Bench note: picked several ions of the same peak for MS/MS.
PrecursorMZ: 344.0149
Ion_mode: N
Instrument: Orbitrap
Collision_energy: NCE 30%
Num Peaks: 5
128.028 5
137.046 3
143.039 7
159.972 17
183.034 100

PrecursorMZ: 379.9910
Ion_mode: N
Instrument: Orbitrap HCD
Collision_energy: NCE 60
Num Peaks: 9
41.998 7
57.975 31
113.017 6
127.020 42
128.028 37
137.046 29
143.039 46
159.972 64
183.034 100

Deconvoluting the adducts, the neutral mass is 345.0222 from 344.0149 as [M-H]-, 345.0216 from 379.9910 as [M+Cl]-.
{"formula": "C12H13Cl2N5OS", "fragments": "from the [M-H]- precursor, 128.028 C4H6N3S-", "smiles": "CCc1nnc(SCC(=O)Nc2cc(Cl)cc(Cl)c2)n1N", "name": "2-[(4-amino-5-ethyl-4H-1,2,4-triazol-3-yl)sulfanyl]-N-(3,5-dichlorophenyl)acetamide"}
